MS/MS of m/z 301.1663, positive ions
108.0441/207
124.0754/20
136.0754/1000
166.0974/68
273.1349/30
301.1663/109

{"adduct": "[M+H]+", "formula": "C16H20N4O2", "fragments": "166.0974 C8H12N3O+, 136.0754 C8H10NO+, 108.0441 C6H6NO+", "groups": "amide, pyridine, pyrazole", "smiles": "CCOc1ncccc1CNC(=O)c1n[nH]c2c1CCCC2", "name": "N-[(2-ETHOXYPYRIDIN-3-YL)METHYL]-4,5,6,7-TETRAHYDRO-1H-INDAZOLE-3-CARBOXAMIDE", "instrument": "Orbitrap ID-X", "collision_energy": "20% (normalized)"}
